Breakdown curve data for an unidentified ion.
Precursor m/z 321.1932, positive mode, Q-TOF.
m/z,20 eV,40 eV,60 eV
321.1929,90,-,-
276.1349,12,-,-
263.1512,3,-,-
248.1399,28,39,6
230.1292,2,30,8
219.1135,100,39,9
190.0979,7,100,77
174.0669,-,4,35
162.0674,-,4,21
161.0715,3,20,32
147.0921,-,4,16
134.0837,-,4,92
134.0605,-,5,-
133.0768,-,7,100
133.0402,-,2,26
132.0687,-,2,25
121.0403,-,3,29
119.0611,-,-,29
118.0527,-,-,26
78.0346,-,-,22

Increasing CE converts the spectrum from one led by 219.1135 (C12H15N2O2+) to one led by 133.0768 (C8H9N2+).
ADDUCT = [M+H]+
FRAGMENTS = 276.1349 C14H18N3O3+, 248.1399 C13H18N3O2+, 230.1292 C13H16N3O+, 219.1135 C12H15N2O2+, 190.0979 C10H12N3O+, 174.0669 C9H8N3O+, 162.0674 C8H8N3O+, 161.0715 C9H9N2O+
FORMULA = C16H24N4O3
SMILES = CCNC(=O)CNC(=O)c1ccc(N2CC(C)OC(C)C2)nc1
